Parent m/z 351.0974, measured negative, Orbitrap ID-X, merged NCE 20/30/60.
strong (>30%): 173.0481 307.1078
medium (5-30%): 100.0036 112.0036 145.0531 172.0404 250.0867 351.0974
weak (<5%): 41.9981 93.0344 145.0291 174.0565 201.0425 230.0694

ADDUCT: [M-H]-
CANDIDATE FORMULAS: C10H15F3N8OS (+1.5 ppm), C13H21ClN2O7 (+2.7 ppm), C19H16N2O5 (-3.5 ppm), C15H12N8O3 (+4.1 ppm), C19H22ClFOS (-4.9 ppm); 52 CHNOPSFCl formulas within 5 ppm
FORMULA: C19H16N2O5
FRAGMENTS: 307.1078 C18H15N2O3-, 173.0481 C10H7NO2-, 172.0404 C10H6NO2-
CLASS: Organic acids and derivatives > Carboxylic acids and derivatives > Amino acids, peptides, and analogues
GROUPS: carboxylic acid; amide; benzene ring; pyridine
SMILES: Cc1nc(C(=O)NCC(=O)O)c(O)c2ccc(Oc3ccccc3)cc12
NAME: Roxadustat
